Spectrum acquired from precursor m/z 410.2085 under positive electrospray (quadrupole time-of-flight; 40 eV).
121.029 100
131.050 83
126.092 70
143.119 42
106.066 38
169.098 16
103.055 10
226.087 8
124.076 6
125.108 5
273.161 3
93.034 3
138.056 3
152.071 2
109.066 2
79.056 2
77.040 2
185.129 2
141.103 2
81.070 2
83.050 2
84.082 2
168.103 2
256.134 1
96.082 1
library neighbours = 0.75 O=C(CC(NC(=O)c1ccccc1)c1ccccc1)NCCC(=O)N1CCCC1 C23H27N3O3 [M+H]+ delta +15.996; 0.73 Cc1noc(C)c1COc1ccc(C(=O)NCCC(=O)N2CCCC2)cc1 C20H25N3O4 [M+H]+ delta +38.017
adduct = [M+H]+
formula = C23H27N3O4
fragments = 226.087 C14H12NO2+; 169.098 C8H13N2O2+; 143.119 C7H15N2O+; 131.050 C9H7O+; 126.092 C7H12NO+; 121.029 C7H5O2+; 106.066 C7H8N+; 103.055 C8H7+
name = N-{3-[3-(carbamoylmethyl)piperidin-1-yl]-3-oxo-1-phenylpropyl}-4-hydroxybenzamide
smiles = NC(=O)CC1CCCN(C(=O)CC(NC(=O)c2ccc(O)cc2)c2ccccc2)C1
